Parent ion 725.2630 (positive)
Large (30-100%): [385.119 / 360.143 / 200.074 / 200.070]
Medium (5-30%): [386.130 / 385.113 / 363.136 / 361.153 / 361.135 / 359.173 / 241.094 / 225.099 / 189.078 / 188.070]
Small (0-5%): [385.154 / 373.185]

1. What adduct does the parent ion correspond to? [2M+H]+
2. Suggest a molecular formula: C21H18N2O4
3. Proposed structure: O=C(Nc1ccc(CNC(=O)C2Cc3ccccc3O2)cc1)c1ccco1
4. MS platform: Bruker timsTOF Pro 2
5. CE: 40 eV
6. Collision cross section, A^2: 263.6
